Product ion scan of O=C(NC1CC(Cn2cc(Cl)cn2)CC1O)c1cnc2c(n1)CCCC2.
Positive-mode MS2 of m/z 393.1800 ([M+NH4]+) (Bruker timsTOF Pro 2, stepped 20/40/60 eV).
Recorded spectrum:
abundant [30-100%]: m/z 165.0698 166.0731 185.0760 186.0796
less abundant [5-30%]: m/z 170.0527 183.0595 184.0641 393.1796
low abundance [0-5%]: m/z 149.0388
